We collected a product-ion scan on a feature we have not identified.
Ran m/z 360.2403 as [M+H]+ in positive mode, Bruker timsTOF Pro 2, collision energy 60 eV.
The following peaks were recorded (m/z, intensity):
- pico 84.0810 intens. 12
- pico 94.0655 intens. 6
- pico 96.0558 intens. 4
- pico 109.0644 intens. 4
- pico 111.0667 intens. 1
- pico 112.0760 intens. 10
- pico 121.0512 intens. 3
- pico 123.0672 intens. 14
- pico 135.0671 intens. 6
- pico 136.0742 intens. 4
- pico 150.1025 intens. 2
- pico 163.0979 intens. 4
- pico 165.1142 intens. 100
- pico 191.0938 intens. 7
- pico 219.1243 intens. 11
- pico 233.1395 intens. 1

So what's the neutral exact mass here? 359.2321
How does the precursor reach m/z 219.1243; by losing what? C8H15NO
Elemental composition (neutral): C19H29N5O2
Degree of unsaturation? 8
Please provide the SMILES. CC(C)(C)C(=O)N1CCC(C(=O)Nc2cncnc2N2CCCC2)CC1
